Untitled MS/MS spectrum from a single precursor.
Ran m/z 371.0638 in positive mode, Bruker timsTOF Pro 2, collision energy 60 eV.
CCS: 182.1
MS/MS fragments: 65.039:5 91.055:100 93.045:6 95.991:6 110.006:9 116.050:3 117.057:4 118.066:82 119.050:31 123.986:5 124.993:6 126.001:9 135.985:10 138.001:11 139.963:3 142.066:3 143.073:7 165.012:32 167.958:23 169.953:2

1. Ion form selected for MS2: [M+H]+
2. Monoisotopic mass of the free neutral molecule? 370.0558
3. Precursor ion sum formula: C17H15N4O2S2+
4. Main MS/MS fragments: 167.958 C6H2NOS2+, 165.012 C7H5N2OS+, 135.985 C6H2NOS+, 91.055 C7H7+
5. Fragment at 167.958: C6H2NOS2+
6. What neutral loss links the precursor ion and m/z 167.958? C11H13N3O
7. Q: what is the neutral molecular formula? C17H14N4O2S2
8. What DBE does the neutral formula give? 13
9. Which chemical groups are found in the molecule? thioether; benzene ring; thiophene; pyrimidine
10. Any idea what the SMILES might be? Cc1cccc(-c2nc(CSc3nc4sccc4c(=O)n3C)no2)c1
